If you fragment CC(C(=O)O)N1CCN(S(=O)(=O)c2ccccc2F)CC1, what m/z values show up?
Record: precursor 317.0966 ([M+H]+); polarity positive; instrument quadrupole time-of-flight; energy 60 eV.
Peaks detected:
70.0658/6 C4H8N+
72.0816/11 C4H10N+
83.0611/6 C4H7N2+
84.0689/10 C4H8N2+
84.0813/29 C5H10N+
88.0762/13 C4H10NO+
97.0770/12 C5H9N2+
98.0844/11 C5H10N2+
111.0929/5 C6H11N2+
113.1084/100 C6H13N2+
Ion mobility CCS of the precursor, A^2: 168.7
